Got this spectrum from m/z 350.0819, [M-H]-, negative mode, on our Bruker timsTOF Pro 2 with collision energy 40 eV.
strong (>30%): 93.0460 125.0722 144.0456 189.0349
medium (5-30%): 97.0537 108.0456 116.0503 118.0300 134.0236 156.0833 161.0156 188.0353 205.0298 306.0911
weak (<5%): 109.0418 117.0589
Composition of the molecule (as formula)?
C15H17N3O5S
What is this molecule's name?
1-{[1-(2-methoxyethyl)-1H-pyrazol-4-yl]sulfonyl}-2,3-dihydro-1H-indole-7-carboxylic acid
Structure, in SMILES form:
COCCn1cc(S(=O)(=O)N2CCc3cccc(C(=O)O)c32)cn1
